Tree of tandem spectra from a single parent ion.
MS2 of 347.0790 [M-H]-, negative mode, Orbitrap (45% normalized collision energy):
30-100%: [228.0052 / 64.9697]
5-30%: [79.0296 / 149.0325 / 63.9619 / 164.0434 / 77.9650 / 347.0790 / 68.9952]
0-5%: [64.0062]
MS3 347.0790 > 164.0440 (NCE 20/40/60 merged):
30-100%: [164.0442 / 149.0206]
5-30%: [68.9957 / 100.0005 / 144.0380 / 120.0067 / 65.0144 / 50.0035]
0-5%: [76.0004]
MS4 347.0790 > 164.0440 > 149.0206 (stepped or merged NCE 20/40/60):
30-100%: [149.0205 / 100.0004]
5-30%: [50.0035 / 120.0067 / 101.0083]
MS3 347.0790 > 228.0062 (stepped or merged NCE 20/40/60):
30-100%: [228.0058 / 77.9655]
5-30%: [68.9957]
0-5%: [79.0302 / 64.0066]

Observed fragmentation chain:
C13H14F3N4O2S- -(C8H9N)-> C5H5F3N3O2S-
1. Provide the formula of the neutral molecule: C13H15F3N4O2S
2. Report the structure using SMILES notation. Cn1nc(C(F)(F)F)cc1S(=O)(=O)NCCCc1ccccn1
